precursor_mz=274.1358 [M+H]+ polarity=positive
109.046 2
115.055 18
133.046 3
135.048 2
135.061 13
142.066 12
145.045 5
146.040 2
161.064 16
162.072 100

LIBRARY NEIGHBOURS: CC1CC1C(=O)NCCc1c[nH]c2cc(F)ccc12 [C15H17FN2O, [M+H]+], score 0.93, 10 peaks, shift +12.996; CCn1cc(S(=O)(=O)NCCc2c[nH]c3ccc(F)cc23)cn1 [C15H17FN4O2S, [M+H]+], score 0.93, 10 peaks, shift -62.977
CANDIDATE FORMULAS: C12H17F2N3O2 (-1.3 ppm), C15H16FN3O (+2.9 ppm), C18H15N3 (+7.1 ppm); 16 CHNOPSFCl formulas within 10 ppm
FORMULA: C15H16FN3O
FRAGMENTS: 162.072 C10H9FN+, 161.064 C10H8FN+, 145.045 C10H6F+, 142.066 C10H8N+, 133.046 C9H6F+
GROUPS: amide; nitrile; benzene ring; indole; aryl fluoride
SMILES: CC(C)(C#N)C(=O)NCCc1c[nH]c2cc(F)ccc12
NAME: 2-cyano-N-[2-(6-fluoro-1H-indol-3-yl)ethyl]-2,2-dimethylacetamide
INSTRUMENT: Bruker timsTOF Pro 2
COLLISION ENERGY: 40 eV
CCS: 160.0
